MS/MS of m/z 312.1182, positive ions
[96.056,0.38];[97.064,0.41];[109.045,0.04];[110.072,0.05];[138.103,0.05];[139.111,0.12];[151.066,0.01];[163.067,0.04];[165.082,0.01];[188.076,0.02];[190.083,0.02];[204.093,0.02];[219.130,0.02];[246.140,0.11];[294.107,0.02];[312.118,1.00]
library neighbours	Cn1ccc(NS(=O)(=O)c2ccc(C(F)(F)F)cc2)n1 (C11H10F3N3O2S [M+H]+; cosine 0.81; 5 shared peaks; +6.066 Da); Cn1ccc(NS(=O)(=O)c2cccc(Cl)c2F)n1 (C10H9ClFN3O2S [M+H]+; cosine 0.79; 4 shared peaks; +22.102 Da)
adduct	[M+H]+
formula	C14H18FN3O2S
fragments	138.103 C7H12N3+; 110.072 C5H8N3+; 109.045 C7H6F+; 96.056 C4H6N3+
smiles	N(c1cc(CCCC)n[nH]1)S(=O)(=O)c1cc(C)cc(F)c1
instrument	Bruker timsTOF Pro 2
collision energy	20/40/60 eV combined
ccs	178.2
